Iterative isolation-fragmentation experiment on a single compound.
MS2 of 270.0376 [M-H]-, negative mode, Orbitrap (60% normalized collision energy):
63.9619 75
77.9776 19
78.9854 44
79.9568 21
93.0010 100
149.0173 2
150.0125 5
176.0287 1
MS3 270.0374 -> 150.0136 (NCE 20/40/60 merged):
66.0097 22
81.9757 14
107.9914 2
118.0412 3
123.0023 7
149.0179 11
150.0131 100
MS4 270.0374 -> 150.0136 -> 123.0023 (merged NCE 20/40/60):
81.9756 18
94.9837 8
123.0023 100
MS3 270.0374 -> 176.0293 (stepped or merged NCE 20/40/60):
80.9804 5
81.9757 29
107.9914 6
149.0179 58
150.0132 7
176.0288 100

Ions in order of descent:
C10H12N3O2S2- -(C4H8O2S)-> C6H4N3S- -(CHN)-> C5H3N2S-
C10H12N3O2S2- -(C2H6O2S)-> C8H6N3S-
- Formula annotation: C10H13N3O2S2
- Molecular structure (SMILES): CC(CS(C)(=O)=O)Nc1ncnc2ccsc12
